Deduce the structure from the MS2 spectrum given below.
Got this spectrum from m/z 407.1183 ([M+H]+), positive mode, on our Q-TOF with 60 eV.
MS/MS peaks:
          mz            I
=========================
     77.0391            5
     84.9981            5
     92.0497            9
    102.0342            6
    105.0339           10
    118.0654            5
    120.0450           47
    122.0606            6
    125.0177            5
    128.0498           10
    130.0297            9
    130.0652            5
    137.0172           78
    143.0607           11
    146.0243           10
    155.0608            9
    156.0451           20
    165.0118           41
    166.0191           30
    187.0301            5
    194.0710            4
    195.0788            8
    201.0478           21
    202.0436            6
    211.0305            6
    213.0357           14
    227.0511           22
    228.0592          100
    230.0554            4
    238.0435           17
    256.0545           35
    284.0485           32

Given [M+H]+, one obtains M = 407.1183 - 1.0073 = 406.1110 Da.
202 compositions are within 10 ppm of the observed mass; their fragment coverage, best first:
C18H19FN4O4S -0.2 ppm, 100%
C21H18N4O3S +2.6 ppm, 100%
C16H13F3N8O2 -0.8 ppm, 99%
C14H18N10OS2 +0.9 ppm, 99%
Rather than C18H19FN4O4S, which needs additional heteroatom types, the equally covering C21H18N4O3S is selected (+2.6 ppm, RDBE 15).
Identify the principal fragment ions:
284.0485 C14H10N3O2S+, loss of C7H9NO
256.0545 C13H10N3OS+, loss of C8H9NO2
228.0592 C12H10N3S+, loss of C9H9NO3
166.0191 C7H6N2OS+, loss of C14H13N2O2
165.0118 C7H5N2OS+, loss of C14H14N2O2
137.0172 C6H5N2S+, loss of C15H14N2O3
120.0450 C7H6NO+, loss of C14H13N3O2S
Proposed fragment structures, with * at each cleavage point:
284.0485 *C(=O)c1ccc(NCc2cc(=O)n3ccsc3n2)cc1
256.0545 *c1ccc(NCc2cc(=O)n3ccsc3n2)cc1
166.0191 *Cc1cc(=O)n2ccsc2n1
165.0118 *Cc1cc(=O)n2ccsc2n1
In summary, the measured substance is COc1ccc(NC(=O)c2ccc(NCc3cc(=O)n4ccsc4n3)cc2)cc1, of composition C21H18N4O3S.
